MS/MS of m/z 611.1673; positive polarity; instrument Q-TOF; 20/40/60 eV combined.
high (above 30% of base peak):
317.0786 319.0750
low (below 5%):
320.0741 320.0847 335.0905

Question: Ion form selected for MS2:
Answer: [2M+Na]+
Question: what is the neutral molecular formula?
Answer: C13H15ClN4O2
